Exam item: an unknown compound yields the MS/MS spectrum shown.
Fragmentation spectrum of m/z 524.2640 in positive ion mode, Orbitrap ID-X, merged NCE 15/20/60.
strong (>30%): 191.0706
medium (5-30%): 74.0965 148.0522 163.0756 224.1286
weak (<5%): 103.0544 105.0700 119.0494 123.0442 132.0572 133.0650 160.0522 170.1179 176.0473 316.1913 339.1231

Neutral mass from [M+H]+: 524.2640 - 1.0073 = 523.2567 Da.
Note: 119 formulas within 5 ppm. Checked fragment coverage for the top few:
C28H39F2NO4S -0.1 ppm, 100%
C30H37NO7 -0.5 ppm, 100%
C22H40F2N5O3PS +1.9 ppm, 100%
Candidate C30H37NO7 preferred (-0.5 ppm, RDBE 13); candidates such as C28H39F2NO4S achieve the same coverage only with more heteroatom kinds.
Subformula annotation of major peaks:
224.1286 C12H18NO3+, loss of C18H20O4
191.0706 C11H11O3+, loss of C19H27NO4
163.0756 C10H11O2+, loss of C20H27NO5
148.0522 C9H8O2+, loss of C21H30NO5
74.0965 C4H12N+, loss of C26H26O7
Substructure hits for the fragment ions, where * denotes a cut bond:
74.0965 *N(CC)CC
The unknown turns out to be TML-6; its formula is C30H37NO7 and its SMILES is CCN(CC)C(=O)CC(C)(C(=O)C=Cc1ccc(OC)c(OC)c1)C(=O)C=Cc1ccc(OC)c(OC)c1.
